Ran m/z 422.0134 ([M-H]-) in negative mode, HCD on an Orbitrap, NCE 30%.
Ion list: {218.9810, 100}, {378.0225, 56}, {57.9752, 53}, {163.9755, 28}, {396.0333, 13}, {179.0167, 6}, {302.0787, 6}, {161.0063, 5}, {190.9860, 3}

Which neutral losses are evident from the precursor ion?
CO2 (carbon dioxide) to 378.0225
Predicted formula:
C19H12F3NO3S2
Annotated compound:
CY-09
Connectivity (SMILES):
O=C(O)c1ccc(C=C2SC(=S)N(Cc3cccc(C(F)(F)F)c3)C2=O)cc1
